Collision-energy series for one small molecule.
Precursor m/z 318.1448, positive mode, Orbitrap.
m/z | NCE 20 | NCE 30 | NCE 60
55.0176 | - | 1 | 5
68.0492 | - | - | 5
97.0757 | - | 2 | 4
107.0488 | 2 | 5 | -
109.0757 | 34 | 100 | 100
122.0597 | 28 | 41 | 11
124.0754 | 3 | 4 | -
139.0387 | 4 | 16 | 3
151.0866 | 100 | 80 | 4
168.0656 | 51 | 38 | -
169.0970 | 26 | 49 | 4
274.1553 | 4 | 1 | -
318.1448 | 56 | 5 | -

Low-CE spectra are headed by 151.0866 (C8H11N2O+); high-CE spectra are headed by 109.0757 (C6H9N2+).
What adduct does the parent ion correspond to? [M+H]+. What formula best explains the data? C16H19N3O4. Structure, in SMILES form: Cc1nn(C)cc1CCC(=O)N1CCc2occc2C1C(=O)O.
